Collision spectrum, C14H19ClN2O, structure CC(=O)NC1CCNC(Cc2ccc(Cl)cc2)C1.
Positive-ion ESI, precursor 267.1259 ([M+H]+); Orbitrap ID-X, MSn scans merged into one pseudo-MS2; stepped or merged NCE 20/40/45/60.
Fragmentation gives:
S [30-100%]: 125.0151; 267.1257
M [5-30%]: 55.0542; 89.0385; 128.0620; 163.0309; 166.0419; 180.0575; 208.0888; 250.0993
W [0-5%]: 44.0495; 60.0443; 63.0228; 72.9838; 86.0600; 90.0463; 98.9995; 131.0729; 139.0309; 154.0418
